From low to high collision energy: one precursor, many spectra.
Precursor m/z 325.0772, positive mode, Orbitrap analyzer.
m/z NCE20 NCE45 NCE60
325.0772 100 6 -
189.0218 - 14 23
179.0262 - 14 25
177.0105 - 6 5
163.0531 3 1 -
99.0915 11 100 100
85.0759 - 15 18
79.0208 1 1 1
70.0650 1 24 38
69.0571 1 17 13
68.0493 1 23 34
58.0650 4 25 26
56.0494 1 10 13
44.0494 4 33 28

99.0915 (C5H11N2+) becomes the base peak at high energy, while 325.0772 (C15H18ClN2O2S+) holds that role at low energy.
Question: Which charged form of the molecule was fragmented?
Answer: [M+H]+
Question: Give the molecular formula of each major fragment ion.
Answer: 99.0915 C5H11N2+, 85.0759 C4H9N2+, 70.0650 C4H8N+, 69.0571 C4H7N+, 68.0493 C4H6N+, 58.0650 C3H8N+, 56.0494 C3H6N+, 44.0494 C2H6N+
Question: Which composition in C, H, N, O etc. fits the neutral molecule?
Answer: C15H17ClN2O2S
Question: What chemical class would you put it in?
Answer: Naphthalenes / Naphthalene sulfonic acids and derivatives
Question: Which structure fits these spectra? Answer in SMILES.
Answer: O=S(=O)(c1cccc2c(Cl)cccc12)N1CCCNCC1
Question: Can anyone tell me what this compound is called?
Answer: ML-9 free base
